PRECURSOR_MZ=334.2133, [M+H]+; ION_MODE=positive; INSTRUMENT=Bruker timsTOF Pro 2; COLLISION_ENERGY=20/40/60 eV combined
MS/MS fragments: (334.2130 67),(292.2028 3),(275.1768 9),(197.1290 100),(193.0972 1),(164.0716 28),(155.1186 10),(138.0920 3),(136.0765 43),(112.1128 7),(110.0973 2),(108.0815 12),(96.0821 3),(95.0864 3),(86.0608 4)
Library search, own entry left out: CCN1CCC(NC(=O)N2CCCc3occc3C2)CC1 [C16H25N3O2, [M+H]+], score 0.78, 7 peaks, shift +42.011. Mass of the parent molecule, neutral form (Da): 333.2052. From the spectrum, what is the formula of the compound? C18H27N3O3. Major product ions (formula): 275.1768 C16H23N2O2+; 197.1290 C10H17N2O2+; 164.0716 C9H10NO2+; 155.1186 C8H15N2O+; 136.0765 C8H10NO+; 112.1128 C7H14N+; 108.0815 C7H10N+; 86.0608 C4H8NO+. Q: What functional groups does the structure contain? amide, piperidine. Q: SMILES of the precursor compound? CC(=O)NC(C)C1CCN(C(=O)c2oc(CC3CC3)nc2C)CC1. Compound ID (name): N-(1-{1-[2-(cyclopropylmethyl)-4-methyl-1,3-oxazole-5-carbonyl]piperidin-4-yl}ethyl)acetamide.
